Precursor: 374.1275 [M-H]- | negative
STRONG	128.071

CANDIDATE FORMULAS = C19H22ClN3O3 (-0.5 ppm), C17H18F5N3O (-5.9 ppm), C19H21NO7 (+7.9 ppm), C15H28Cl2FNO4 (-8.4 ppm), C22H18FN3O2 (-9.4 ppm); 94 CHNOPSFCl formulas within 10 ppm
FORMULA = C19H22ClN3O3
GROUPS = carboxylic acid; amide; benzene ring; piperidine; pyrazole; aryl chloride
SMILES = Cc1nn(-c2ccc(Cl)cc2)c(C)c1CC(=O)N1CCC(C(=O)O)CC1
NAME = 1-{2-[1-(4-chlorophenyl)-3,5-dimethyl-1H-pyrazol-4-yl]acetyl}piperidine-4-carboxylic acid
INSTRUMENT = Bruker timsTOF Pro 2
COLLISION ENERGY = 40 eV
CCS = 200.2
